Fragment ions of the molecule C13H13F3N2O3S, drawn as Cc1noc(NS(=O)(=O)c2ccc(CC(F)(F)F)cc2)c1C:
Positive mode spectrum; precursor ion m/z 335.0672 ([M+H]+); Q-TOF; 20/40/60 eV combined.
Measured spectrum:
strong (>30%): 109.0452 112.0636 [C5H8N2O+] 335.0681 [C13H14F3N2O3S+]
medium (5-30%): 86.0607 95.0610 139.0360 [C8H5F2+] 159.0421 [C8H6F3+] 187.0484
Collision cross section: 175.0
